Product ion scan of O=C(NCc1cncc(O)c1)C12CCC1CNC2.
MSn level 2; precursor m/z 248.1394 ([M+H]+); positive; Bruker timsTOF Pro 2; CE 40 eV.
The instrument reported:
|mass/charge|Rel. Int.|ion|
|:-:|:-:|:-:|
|96.0812|100|C6H10N+|
|94.0657|45|C6H8N+|
|125.0715|41|C6H9N2O+|
|81.0575|14|C5H7N+|
|79.0546|11|C6H7+|
|108.0450|11|C6H6NO+|
|80.0499|9|C5H6N+|
|96.0446|7|C5H6NO+|
Collision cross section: 165.2
